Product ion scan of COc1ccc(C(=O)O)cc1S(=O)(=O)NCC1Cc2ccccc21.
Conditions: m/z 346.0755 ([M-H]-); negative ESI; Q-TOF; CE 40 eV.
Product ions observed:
# 30-100%
105.072 [C8H9-] 132.083 [C9H10N-] 186.024 [C7H8NO3S-] 196.044 [C9H10NO2S-]
# 5-30%
63.964 [O2S-] 64.971 [HO2S-] 77.966 [NO2S-] 93.036 [C6H5O-] 103.055 [C8H7-] 107.038 116.051 [C8H6N-] 121.030 [C7H5O2-] 130.066 [C9H8N-] 156.997 [C6H5O3S-] 171.011 [C7H7O3S-] 270.060 [C15H12NO2S-]
